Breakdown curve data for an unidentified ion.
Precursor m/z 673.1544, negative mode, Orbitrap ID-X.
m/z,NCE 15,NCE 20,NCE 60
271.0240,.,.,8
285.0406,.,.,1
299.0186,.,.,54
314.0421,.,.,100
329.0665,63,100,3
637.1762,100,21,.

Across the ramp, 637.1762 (C29H33O16-) is the base peak at the low end and 314.0421 (C16H10O7-) at the high end.
1. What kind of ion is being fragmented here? [M+Cl]-
2. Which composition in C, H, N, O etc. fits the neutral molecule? C29H34O16
3. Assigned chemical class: Flavonoids
4. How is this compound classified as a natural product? Shikimates and Phenylpropanoids; Flavonoids; Flavonols
5. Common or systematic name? Ombuoside
6. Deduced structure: COc1cc(O)c2c(=O)c(OC3OC(COC4OC(C)C(O)C(O)C4O)C(O)C(O)C3O)c(-c3ccc(OC)c(O)c3)oc2c1
7. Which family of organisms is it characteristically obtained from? Cucurbitaceae
